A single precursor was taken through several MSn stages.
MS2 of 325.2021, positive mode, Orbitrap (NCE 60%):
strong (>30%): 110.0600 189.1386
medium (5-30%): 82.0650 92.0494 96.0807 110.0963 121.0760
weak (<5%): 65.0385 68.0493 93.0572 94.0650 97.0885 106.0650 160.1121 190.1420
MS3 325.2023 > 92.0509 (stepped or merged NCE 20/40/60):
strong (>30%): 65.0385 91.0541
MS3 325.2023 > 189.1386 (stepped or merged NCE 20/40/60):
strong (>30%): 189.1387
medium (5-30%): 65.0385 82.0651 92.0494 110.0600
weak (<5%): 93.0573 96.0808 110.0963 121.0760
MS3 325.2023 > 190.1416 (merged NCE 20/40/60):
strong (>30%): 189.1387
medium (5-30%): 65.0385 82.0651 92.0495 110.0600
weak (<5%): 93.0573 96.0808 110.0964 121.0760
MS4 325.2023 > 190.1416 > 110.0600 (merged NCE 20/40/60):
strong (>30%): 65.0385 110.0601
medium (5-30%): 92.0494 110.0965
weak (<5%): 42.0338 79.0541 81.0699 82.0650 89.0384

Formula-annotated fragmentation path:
C19H25N4O+ -(C7H8N2O)-> C12H17N2+
{"adduct": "[M+H]+", "formula": "C19H24N4O", "smiles": "c1ccc(CN2CCC(COc3ccc(C4CC4)nn3)CC2)nc1"}
